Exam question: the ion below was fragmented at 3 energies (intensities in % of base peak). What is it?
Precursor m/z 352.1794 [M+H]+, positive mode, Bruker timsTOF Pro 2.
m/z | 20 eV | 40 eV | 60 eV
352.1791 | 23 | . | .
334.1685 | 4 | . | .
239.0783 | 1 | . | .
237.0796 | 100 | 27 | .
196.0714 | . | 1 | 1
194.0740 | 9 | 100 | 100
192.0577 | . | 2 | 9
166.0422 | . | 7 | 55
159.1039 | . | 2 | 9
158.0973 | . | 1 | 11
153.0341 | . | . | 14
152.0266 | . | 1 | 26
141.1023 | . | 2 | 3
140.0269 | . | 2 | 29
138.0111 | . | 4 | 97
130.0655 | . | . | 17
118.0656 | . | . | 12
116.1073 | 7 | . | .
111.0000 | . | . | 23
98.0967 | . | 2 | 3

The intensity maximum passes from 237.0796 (C12H14ClN2O+) at low energy to 194.0740 (C11H13ClN+) at high energy.
1. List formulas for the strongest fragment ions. 237.0796 C12H14ClN2O+, 194.0740 C11H13ClN+, 166.0422 C9H9ClN+, 158.0973 C11H12N+, 152.0266 C8H7ClN+, 140.0269 C7H7ClN+, 138.0111 C7H5ClN+, 130.0655 C9H8N+
2. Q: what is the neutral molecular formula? C18H26ClN3O2
3. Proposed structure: CN(CC1(CO)CC1)C(=O)NC1CCCN(c2ccccc2Cl)C1
